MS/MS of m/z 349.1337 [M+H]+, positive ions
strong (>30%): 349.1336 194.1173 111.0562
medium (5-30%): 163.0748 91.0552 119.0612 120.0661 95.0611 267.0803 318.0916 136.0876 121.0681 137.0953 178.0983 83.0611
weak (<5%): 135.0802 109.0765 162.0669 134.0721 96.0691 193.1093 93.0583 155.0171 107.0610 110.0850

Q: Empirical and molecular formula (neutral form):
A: C16H20N4O3S
Q: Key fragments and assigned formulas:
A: 318.0916 C15H16N3O3S+; 267.0803 C12H15N2O3S+; 178.0983 C9H12N3O+; 136.0876 C7H10N3+; 119.0612 C7H7N2+; 111.0562 C5H7N2O+; 95.0611 C5H7N2+; 91.0552 C7H7+
Q: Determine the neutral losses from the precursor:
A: CH5N (methylamine) to 318.0916
Q: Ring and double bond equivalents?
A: 9
Q: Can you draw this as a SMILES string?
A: Cc1cccc(S(=O)(=O)NC2CC(=O)N(C)C2c2ccnn2C)c1
Q: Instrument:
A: Bruker timsTOF Pro 2
Q: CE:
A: 20/40/60 eV combined
Q: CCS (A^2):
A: 183.7
